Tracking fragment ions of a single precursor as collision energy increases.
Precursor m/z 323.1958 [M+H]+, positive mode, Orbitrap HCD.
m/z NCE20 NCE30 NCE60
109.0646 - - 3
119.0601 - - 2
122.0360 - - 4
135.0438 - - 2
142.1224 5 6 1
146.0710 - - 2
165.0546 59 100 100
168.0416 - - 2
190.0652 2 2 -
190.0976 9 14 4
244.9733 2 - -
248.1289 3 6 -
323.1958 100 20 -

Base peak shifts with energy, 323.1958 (C17H27N2O4+) first, then 165.0546 (C9H9O3+) at the top of the ramp.
Question: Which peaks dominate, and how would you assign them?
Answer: 165.0546 C9H9O3+
Question: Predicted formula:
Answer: C17H26N2O4
Question: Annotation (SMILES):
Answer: C1CN(CCOC)CCC1NC(=O)c1ccc(OC)cc1OC
